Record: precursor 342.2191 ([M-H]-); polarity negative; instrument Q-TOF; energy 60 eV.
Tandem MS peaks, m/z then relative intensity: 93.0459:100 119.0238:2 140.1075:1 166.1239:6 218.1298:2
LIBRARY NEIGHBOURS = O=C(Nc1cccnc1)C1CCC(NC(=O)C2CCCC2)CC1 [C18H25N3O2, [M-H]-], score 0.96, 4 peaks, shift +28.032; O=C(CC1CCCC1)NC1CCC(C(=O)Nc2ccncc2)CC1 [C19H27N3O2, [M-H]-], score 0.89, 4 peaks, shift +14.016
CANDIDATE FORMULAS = C13H29N9S (-0.8 ppm), C20H29N3O2 (+1.2 ppm), C17H30FN3O3 (-2.2 ppm), C15H29F4N3O (+5.0 ppm); 20 CHNOPSFCl formulas within 10 ppm
FORMULA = C20H29N3O2
PRECURSOR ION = C20H28N3O2-
FRAGMENTS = 166.1239 C10H16NO-, 93.0459 C5H5N2-
GROUPS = amide, pyridine
SMILES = O=C(CC1CCCCC1)NC1CCC(C(=O)Nc2cccnc2)CC1
